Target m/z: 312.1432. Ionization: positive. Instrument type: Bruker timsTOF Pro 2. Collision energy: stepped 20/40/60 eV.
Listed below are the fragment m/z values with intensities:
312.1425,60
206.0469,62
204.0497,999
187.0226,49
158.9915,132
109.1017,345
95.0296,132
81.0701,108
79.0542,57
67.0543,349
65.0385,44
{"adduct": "[M+H]+", "neutral_mass": "311.1355", "precursor_ion": "C16H23FNO2S+", "fragments": "204.0497 C8H11FNO2S+; 158.9915 C6H4FO2S+; 109.1017 C8H13+; 95.0296 C6H4F+; 67.0543 C5H7+", "formula": "C16H22FNO2S", "rdbe": "6", "groups": "secondary amine, benzene ring, aryl fluoride", "smiles": "O=S(=O)(CCNC1(C2CCC2)CCC1)c1ccc(F)cc1"}
